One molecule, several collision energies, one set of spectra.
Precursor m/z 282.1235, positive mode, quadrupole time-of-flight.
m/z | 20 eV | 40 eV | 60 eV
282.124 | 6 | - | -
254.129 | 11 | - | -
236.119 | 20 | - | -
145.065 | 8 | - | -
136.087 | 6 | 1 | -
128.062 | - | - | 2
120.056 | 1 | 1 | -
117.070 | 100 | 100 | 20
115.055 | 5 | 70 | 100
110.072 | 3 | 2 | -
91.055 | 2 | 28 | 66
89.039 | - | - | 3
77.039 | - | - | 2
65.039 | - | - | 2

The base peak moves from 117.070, C9H9+, at the lowest energy to 115.055, C9H7+, at the highest.
- Identify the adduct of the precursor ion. [M+H]+
- Suggest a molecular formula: C16H15N3O2
- Candidate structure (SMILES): Cc1cc(Cc2noc(C3(c4ccccc4)CC3)n2)no1
